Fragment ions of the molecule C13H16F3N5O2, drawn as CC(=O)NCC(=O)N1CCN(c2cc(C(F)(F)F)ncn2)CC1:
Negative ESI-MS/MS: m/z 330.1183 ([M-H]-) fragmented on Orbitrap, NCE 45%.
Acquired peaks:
LARGE: [162.0275, 205.0695, 231.0849, 99.0556, 176.0429, 141.0660, 138.0010]
